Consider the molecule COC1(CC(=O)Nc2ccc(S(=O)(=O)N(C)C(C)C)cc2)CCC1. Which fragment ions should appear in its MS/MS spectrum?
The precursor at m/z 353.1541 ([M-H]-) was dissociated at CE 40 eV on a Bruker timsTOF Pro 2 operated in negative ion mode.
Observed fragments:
strong (>30%): 217.111 [C13H15NO2-]
medium (5-30%): 118.031 [C7H4NO-] 155.004 [C6H5NO2S-] 185.086 227.086 [C10H15N2O2S-] 233.105 353.156 [C17H25N2O4S-]
weak (<5%): 93.035 [C6H5O-] 107.039 [C6H5NO-] 134.025 189.080 [C11H11NO2-] 325.125 [C15H21N2O4S-]
